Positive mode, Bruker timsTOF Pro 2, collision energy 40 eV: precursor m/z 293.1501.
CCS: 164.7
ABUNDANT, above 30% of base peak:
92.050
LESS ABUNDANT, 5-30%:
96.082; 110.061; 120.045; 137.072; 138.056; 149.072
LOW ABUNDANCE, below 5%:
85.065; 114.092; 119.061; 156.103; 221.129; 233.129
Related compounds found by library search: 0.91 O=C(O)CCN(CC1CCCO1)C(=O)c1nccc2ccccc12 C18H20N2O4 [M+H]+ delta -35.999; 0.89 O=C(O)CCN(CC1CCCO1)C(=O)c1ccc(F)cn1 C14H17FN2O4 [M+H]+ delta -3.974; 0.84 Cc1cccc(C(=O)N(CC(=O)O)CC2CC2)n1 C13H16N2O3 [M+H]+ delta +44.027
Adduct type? [M+H]+
How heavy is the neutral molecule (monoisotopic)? 292.1423
Which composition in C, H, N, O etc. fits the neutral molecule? C15H20N2O4
Elemental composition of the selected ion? C15H21N2O4+
RDBE: 7
Annotation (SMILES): Cc1cccc(C(=O)N(CCC(=O)O)CC2CCCO2)n1
